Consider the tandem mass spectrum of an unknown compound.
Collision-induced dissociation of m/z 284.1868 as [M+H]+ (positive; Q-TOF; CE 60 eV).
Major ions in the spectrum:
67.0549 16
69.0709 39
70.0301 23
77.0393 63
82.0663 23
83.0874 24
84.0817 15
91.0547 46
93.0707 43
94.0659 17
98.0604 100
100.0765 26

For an [M+H]+ ion, the uncharged species has mass 284.1868 - 1.0073 = 283.1795 Da.
Neutral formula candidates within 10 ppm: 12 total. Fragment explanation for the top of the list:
C16H21N5 -0.6 ppm, 95%
C15H25NO4 +4.1 ppm, 100%
C13H22FN5O -4.6 ppm, 100%
C15H26ClN3 -7.1 ppm, 66%
Result: C15H25NO4 (+4.1 ppm, RDBE 4). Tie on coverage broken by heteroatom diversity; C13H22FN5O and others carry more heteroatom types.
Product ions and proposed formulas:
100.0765 C5H10NO+, loss of C10H16O3
98.0604 C5H8NO+, loss of C10H18O3
93.0707 C7H9+, loss of C8H17NO4
91.0547 C7H7+, loss of C8H19NO4
83.0874 C6H11+, loss of C9H15NO4
77.0393 C6H5+, loss of C9H21NO4
69.0709 C5H9+, loss of C10H17NO4
Name: 5-methyl-3-{5-oxa-8-azaspiro[2.6]nonane-8-carbonyl}hexanoic acid; Formula: C15H25NO4; SMILES: CC(C)CC(CC(=O)O)C(=O)N1CCOCC2(CC2)C1
